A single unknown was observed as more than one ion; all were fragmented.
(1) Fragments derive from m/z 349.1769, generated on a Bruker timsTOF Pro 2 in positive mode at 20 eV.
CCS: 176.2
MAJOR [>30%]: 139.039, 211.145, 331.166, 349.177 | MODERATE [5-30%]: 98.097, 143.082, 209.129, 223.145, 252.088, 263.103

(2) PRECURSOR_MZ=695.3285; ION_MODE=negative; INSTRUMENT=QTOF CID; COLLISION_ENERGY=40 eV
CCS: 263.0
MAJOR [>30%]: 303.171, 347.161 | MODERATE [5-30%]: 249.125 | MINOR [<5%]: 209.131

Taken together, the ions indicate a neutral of 348.1696 from 349.1769 as [M+H]+, 348.1679 from 695.3285 as [2M-H]-.
{"formula": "C18H24N2O5", "fragments": "from the [M+H]+ precursor, 331.166 C18H23N2O4+; 263.103 C13H15N2O4+; 211.145 C11H19N2O2+; 139.039 C7H7O3+; 98.097 C6H12N+", "smiles": "Cc1oc(CN(C)C(=O)C2CC(=O)N(C3CCCC3)C2)cc1C(=O)O", "name": "5-{[1-(1-cyclopentyl-5-oxopyrrolidin-3-yl)-N-methylformamido]methyl}-2-methylfuran-3-carboxylic acid"}
